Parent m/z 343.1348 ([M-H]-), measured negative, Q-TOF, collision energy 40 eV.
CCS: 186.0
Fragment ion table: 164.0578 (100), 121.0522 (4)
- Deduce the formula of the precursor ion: C16H19N6OS-
- Suggest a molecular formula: C16H20N6OS
- Unsaturation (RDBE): 10
- Detected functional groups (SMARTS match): tertiary amine, pyrrolidine, thiophene, pyrazole, pyrimidine
- Structure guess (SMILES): Cn1ncc2c(=O)[nH]c(NCC(c3cccs3)N3CCCC3)nc21
